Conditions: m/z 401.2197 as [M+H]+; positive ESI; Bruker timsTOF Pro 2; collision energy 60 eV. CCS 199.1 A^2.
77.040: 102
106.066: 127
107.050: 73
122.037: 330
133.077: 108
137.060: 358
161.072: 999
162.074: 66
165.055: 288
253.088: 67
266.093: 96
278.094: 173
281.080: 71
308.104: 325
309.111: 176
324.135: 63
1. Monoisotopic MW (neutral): 400.2111
2. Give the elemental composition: C21H28N4O4
3. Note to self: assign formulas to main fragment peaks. 161.072 C9H9N2O+, 137.060 C8H9O2+, 122.037 C5H4N3O+
4. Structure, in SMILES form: COc1cc(OC)cc(C(=O)NCC2CCn3ncc(C(=O)NC(C)C)c3C2)c1
5. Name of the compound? 5-{[(3,5-dimethoxyphenyl)formamido]methyl}-N-(propan-2-yl)-4H,5H,6H,7H-pyrazolo[1,5-a]pyridine-3-carboxamide
